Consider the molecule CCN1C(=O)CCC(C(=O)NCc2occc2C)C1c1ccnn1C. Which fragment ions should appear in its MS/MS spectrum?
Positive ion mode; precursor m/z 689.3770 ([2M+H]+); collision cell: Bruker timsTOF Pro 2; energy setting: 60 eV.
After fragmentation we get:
95.0502: 100 C6H7O+; 189.0682: 47; 208.1442: 40 C11H18N3O+; 213.1026: 33; 206.0925: 31 C10H12N3O2+; 345.1927: 30 C18H25N4O3+; 271.1087: 29 C15H15N2O3+; 163.0879: 27 C9H11N2O+; 234.1263: 27; 191.0703: 3 C11H11O3+
CCS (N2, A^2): 271.0
